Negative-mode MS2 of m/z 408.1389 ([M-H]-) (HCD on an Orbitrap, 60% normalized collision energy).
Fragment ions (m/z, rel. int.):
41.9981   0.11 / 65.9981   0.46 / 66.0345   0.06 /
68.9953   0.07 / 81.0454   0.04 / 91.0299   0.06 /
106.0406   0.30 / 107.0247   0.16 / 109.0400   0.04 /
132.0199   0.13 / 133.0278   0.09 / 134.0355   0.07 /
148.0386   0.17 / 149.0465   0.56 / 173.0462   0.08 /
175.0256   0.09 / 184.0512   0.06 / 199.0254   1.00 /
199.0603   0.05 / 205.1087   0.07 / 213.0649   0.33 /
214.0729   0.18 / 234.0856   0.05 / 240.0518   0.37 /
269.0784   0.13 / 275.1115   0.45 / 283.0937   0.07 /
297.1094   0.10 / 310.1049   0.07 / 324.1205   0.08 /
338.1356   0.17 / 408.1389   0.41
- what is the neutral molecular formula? C17H18F3N7O2
- What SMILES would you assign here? Cc1c(C(=O)N2CCN(CC(F)(F)F)CC2)cnn1-c1nn2cccc2c(=O)[nH]1
